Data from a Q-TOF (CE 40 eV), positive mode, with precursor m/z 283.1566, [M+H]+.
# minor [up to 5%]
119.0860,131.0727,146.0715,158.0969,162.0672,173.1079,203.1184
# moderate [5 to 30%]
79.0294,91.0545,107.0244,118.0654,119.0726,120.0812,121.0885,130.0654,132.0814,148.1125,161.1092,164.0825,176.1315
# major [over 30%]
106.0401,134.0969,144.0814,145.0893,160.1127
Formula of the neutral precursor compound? C16H18N4O
2D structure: CC1CN(C)c2ccccc2CN1C(=O)c1cnccn1
Q: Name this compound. 1,3-dimethyl-4-(pyrazine-2-carbonyl)-2,3,4,5-tetrahydro-1H-1,4-benzodiazepine
